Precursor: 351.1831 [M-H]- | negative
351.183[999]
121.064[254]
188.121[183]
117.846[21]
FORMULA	C20H24N4O2
FRAGMENTS	188.121 C11H14N3-; 121.064 C8H9O-
SMILES	O=C(c1cccc(CO)c1)N1CC(c2nc(C3CC3)n[nH]2)C(C2CC2)C1
INSTRUMENT	Bruker timsTOF Pro 2
COLLISION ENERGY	20/40/60 eV combined
CCS	200.2
